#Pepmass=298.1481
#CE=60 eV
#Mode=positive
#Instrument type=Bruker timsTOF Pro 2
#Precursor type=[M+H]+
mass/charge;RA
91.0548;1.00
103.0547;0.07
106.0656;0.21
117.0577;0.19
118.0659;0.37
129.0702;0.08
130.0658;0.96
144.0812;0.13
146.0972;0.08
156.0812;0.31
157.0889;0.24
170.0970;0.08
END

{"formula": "C15H23NO3S", "smiles": "CCOC1CC(CNc2ccccc2CS(C)(=O)=O)C1", "name": "N-[(3-ethoxycyclobutyl)methyl]-2-(methanesulfonylmethyl)aniline"}
